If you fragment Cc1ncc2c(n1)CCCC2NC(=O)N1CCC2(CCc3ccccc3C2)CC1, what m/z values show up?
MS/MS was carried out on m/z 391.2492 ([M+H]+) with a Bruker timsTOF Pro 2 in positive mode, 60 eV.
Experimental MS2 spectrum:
Major (30-100%): m/z 145.076 [C9H9N2+]	147.092 [C9H11N2+]
Moderate (5-30%): m/z 77.039 [C6H5+]	79.055 [C6H7+]	106.066 [C7H8N+]	129.070 [C10H9+]	190.098 [C10H12N3O+]
